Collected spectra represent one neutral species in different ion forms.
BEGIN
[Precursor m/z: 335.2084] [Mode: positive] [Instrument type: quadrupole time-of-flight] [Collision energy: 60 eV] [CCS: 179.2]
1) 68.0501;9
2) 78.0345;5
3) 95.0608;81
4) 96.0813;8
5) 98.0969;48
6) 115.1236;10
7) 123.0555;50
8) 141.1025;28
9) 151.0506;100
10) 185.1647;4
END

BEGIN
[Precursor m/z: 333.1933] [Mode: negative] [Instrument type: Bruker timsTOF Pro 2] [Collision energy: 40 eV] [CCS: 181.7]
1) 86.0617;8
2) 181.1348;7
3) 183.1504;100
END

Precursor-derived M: 334.2011 from 335.2084 as [M+H]+, 334.2006 from 333.1933 as [M-H]-.
Neutral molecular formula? C17H26N4O3
What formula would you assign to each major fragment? from the [M+H]+ precursor, 151.0506 C7H7N2O2+, 141.1025 C7H13N2O+, 123.0555 C6H7N2O+, 98.0969 C6H12N+, 95.0608 C5H7N2+
Compound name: N-(1-methyl-2-oxo-1,2-dihydropyridin-3-yl)-3-[(2-methylpropanamido)methyl]piperidine-1-carboxamide
SMILES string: O=C(Nc1cccn(C)c1=O)N1CCCC(CNC(=O)C(C)C)C1
